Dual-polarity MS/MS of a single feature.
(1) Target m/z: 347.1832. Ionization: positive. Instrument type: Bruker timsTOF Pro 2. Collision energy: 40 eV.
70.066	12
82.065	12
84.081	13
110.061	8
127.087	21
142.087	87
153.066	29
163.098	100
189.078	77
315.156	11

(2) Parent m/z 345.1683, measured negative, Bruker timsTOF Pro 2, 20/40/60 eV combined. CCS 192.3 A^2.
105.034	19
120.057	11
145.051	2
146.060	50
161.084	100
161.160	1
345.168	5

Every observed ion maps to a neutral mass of 346.1759 from 347.1832 as [M+H]+, 346.1756 from 345.1683 as [M-H]-.
Question: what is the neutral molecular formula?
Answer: C16H22N6O3
Question: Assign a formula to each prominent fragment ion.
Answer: from the [M+H]+ precursor, 189.078 C9H9N4O+; 163.098 C8H11N4+; 153.066 C7H9N2O2+; 142.087 C7H12NO2+; 127.087 C6H11N2O+
Question: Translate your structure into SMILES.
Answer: COC(=O)N1CCCC(NC(=O)Nc2cnc3c(c2)c(C)nn3C)C1
Question: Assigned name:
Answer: methyl 3-[({1,3-dimethyl-1H-pyrazolo[3,4-b]pyridin-5-yl}carbamoyl)amino]piperidine-1-carboxylate
